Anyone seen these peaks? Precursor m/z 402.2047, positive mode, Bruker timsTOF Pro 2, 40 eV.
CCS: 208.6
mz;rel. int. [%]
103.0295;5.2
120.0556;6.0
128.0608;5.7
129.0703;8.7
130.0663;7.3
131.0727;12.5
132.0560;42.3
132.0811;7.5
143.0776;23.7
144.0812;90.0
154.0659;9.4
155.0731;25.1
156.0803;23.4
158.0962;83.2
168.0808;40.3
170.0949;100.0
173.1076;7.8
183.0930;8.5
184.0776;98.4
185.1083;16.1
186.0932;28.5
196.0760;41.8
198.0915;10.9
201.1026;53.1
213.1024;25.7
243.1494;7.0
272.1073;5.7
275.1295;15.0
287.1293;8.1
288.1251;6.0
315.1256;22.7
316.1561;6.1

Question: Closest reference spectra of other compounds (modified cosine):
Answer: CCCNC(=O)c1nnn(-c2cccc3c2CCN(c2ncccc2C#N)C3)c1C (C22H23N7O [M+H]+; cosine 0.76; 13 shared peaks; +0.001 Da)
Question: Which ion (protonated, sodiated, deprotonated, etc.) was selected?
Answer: [M+H]+
Question: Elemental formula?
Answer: C22H23N7O
Question: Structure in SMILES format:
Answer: C(=O)(NC(C)C)c1nnn(-c2cccc3c2CCN(c2ccc(C#N)cn2)C3)c1C
